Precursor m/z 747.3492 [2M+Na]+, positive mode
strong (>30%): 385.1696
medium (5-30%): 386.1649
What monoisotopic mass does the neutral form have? 362.1806. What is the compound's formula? C20H24F2N2O2. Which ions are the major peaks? 385.1696 C20H24F2N2NaO2+. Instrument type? Bruker timsTOF Pro 2. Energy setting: 20/40/60 eV combined. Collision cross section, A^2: 264.6.
